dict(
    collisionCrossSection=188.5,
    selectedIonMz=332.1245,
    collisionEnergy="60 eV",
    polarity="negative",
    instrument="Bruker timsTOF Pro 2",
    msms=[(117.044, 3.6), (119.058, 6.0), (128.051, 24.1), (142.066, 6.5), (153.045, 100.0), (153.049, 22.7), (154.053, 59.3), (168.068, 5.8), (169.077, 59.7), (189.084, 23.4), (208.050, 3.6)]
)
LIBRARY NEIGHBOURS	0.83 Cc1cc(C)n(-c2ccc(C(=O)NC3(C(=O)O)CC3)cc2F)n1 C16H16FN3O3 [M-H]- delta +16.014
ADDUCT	[M-H]-
CANDIDATE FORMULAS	C17H20FN3OS (+2.0 ppm), C15H22F2NO3P (+3.7 ppm), C17H15N7O (-6.1 ppm), C14H24NO6P (-7.0 ppm); 52 CHNOPSFCl formulas within 10 ppm
FORMULA	C17H20FN3OS
PRECURSOR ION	C17H19FN3OS-
SMILES	Cc1cc(C)n(-c2ccc(C(=O)NC3CCSCC3)cc2F)n1
